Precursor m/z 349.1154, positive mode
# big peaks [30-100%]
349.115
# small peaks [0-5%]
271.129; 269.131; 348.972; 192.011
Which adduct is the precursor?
[M+H]+
Q: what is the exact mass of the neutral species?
348.1086
Best-fit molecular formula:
C18H15F3N2O2
Give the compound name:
N-(1-methyl-2-oxo-1,2,3,4-tetrahydroquinolin-6-yl)-4-(trifluoromethyl)benzamide
Assigned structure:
CN1C(=O)CCc2cc(NC(=O)c3ccc(C(F)(F)F)cc3)ccc21
MS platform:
Orbitrap ID-X
Energy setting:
NCE 20%
